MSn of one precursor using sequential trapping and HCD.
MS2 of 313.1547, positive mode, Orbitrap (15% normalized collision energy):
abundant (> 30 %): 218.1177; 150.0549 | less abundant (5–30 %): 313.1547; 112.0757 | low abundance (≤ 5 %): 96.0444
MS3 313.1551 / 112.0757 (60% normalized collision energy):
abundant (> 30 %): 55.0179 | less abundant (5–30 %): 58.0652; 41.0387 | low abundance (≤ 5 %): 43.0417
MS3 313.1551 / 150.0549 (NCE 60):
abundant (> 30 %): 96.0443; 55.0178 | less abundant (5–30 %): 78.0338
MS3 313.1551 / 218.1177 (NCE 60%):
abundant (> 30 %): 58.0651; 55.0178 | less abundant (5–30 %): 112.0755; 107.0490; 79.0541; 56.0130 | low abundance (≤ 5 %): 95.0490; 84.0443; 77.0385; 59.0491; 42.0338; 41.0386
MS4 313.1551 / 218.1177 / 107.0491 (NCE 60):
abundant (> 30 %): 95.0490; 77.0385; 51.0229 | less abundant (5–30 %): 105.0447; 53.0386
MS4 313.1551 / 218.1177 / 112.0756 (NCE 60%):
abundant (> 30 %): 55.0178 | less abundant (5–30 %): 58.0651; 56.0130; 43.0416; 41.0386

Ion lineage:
C18H21N2O3+, minus C12H11NO2 gives C6H10NO+
C18H21N2O3+, minus C10H13NO gives C8H8NO2+
C18H21N2O3+, minus C5H5NO gives C13H16NO2+, minus C6H9NO gives C7H7O+
C18H21N2O3+, minus C5H5NO gives C13H16NO2+, minus C7H6O gives C6H10NO+
adduct: [M+H]+
formula: C18H20N2O3
smiles: CC1CN(C(=O)CCn2ccccc2=O)Cc2ccccc2O1
